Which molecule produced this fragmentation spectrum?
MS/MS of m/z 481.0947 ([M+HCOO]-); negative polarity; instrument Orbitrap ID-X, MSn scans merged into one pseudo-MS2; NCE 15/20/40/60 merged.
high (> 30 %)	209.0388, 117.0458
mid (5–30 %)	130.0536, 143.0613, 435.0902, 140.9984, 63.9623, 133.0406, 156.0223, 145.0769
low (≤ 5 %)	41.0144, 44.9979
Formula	C19H21ClN4O4S
Smiles	COc1ccc(Cl)cc1NC(=O)NCCN1c2ccccc2N(C2CC2)S1(=O)=O
